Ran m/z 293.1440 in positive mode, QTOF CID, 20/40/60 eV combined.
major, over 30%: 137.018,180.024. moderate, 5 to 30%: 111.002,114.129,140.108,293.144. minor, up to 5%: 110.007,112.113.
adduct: [M+H]+
formula: C14H20N4OS
smiles: O=C(NCc1cn2ccsc2n1)N1CCCCCCC1
